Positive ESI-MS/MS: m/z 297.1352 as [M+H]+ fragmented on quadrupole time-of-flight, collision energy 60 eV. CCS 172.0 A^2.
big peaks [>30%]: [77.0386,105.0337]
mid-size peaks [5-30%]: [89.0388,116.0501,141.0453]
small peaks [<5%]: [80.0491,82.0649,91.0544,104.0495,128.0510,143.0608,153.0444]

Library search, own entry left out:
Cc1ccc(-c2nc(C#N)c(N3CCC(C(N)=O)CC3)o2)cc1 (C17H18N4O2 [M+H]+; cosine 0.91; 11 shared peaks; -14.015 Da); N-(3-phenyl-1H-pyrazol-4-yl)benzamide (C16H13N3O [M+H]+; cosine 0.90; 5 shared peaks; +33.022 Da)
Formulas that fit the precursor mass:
C16H16N4O2 (+2.0 ppm), C8H17F5N4O2 (+2.6 ppm), C10H18F2N4O4 (-5.7 ppm); 28 CHNOPSFCl formulas within 10 ppm
Formula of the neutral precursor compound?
C16H16N4O2
Fragment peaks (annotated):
141.0453 C9H5N2+, 116.0501 C8H6N+, 77.0386 C6H5+
What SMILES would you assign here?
N#Cc1nc(-c2ccccc2)oc1N1CCC(C(N)=O)CC1
